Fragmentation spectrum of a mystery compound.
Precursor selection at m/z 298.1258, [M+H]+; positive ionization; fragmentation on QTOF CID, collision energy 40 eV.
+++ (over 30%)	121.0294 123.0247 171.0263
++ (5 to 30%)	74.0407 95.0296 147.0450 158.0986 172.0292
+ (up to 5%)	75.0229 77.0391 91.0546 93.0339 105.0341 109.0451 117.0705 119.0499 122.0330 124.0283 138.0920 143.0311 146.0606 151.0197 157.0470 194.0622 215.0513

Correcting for [M+H]+, the parent compound comes out at 298.1258 - 1.0073 = 297.1185 Da.
Formula: C15H17F2NO3, +2.9 ppm, RDBE 7 (one of 28 candidates at 10 ppm).
Consistent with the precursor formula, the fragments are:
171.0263 C8H5F2O2+, loss of C7H13NO
143.0311 C7H5F2O+, loss of C8H13NO2
95.0296 C6H4F+, loss of C9H14FNO3
93.0339 C6H5O+, loss of C9H13F2NO2
91.0546 C7H7+, loss of C8H11F2NO3
Q: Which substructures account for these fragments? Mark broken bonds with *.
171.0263 *C(=O)c1ccccc1OC(F)F
143.0311 *c1ccccc1OC(F)F
93.0339 *Oc1ccccc1*
Verdict: 8-[2-(difluoromethoxy)benzoyl]-5-oxa-8-azaspiro[3.5]nonane, formula C15H17F2NO3, SMILES c1(C(=O)N2CCOC3(CCC3)C2)ccccc1OC(F)F.
